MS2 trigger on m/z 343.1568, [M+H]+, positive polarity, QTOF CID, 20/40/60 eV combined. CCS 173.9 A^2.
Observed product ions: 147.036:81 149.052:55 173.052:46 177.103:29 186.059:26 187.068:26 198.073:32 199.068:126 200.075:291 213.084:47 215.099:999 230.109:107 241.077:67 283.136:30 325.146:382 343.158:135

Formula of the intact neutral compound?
C18H19FN4O2
SMILES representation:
N#Cc1c(F)cccc1N1CCCC(O)(Cc2nc(C3CC3)no2)C1
